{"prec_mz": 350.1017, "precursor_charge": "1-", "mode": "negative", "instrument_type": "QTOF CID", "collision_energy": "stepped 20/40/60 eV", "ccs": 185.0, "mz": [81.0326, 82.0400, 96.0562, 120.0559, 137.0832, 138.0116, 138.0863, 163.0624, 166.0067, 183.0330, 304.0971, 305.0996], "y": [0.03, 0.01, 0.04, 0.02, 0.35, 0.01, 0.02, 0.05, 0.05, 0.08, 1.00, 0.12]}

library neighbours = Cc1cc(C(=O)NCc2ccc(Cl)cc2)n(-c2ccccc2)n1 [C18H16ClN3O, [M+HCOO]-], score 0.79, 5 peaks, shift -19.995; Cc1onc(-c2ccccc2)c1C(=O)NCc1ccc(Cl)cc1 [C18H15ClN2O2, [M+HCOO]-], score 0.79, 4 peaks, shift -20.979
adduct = [M+HCOO]-
candidate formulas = C14H15F4NO2 (-1.3 ppm), C14H16ClN5O (-2.8 ppm), C11H16FN3O6 (+3.9 ppm), C19H15NO3 (-5.6 ppm), C10H17FN5O3P (-5.9 ppm); 47 CHNOPSFCl formulas within 10 ppm
formula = C14H16ClN5O
precursor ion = C15H17ClN5O3-
fragments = 304.0971 C14H15ClN5O-, 183.0330 C8H8ClN2O-, 137.0832 C6H9N4-
neutral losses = CH2O2 (formic acid from the adduct) to 304.0971
groups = urea, benzene ring, aryl chloride
smiles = O=C(NCc1cccc(Cl)c1)NC1CCc2ncnn2C1
